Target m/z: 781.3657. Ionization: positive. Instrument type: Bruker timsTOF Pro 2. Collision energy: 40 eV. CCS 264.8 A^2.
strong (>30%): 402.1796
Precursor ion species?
[2M+Na]+
Based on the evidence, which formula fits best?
C22H25N3O3
